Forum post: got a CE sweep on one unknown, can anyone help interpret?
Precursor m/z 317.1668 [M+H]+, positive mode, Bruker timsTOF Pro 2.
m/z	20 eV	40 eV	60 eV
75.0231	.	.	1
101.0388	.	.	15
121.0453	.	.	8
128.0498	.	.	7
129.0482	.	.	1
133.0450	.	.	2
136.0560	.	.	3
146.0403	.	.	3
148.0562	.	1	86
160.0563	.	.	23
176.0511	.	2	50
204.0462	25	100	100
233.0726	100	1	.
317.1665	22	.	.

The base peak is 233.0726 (C12H10FN2O2+) when the collision energy is low and 204.0462 (C11H7FNO2+) when it is high.
Q: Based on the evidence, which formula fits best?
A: C18H21FN2O2
Q: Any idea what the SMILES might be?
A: Fc1cc(C)c2[nH]cc(C(=O)N3CC(C)(C)C3(C)C)c(=O)c2c1
